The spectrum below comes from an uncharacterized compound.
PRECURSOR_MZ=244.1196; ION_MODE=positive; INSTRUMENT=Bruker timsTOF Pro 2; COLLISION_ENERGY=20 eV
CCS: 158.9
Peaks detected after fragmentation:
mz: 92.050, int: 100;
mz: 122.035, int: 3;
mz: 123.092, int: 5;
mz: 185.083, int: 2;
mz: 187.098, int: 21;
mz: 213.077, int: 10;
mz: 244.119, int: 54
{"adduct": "[M+H]+", "neutral_losses": "CH5N (methylamine) to 213.077", "formula": "C12H13N5O", "rdbe": "9", "groups": "amide, pyridine", "smiles": "CN(Cc1cccnc1)C(=O)c1nccnc1N", "name": "3-amino-N-methyl-N-[(pyridin-3-yl)methyl]pyrazine-2-carboxamide"}
